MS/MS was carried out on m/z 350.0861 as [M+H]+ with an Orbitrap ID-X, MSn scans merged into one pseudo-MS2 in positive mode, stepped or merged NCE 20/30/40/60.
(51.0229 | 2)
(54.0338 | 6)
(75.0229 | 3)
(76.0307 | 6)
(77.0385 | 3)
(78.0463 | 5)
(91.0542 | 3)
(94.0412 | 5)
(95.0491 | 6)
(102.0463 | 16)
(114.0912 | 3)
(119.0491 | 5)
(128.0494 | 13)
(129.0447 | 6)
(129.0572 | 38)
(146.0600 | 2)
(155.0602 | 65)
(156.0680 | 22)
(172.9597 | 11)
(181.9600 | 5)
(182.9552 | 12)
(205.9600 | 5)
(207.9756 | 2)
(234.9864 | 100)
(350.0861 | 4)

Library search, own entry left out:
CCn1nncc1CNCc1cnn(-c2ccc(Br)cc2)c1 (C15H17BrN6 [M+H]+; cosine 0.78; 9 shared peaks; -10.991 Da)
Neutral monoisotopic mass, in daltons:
349.0790
Anyone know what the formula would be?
C16H20BrN3O
Assigned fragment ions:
234.9864 C10H8BrN2+, 156.0680 C10H8N2+, 155.0602 C10H7N2+, 128.0494 C9H6N+, 95.0491 C6H7O+
Does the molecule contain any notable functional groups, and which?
alcohol; tertiary amine; benzene ring; pyrrolidine; pyrazole; aryl bromide
SMILES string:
CCC1CN(Cc2cnn(-c3ccc(Br)cc3)c2)CC1O
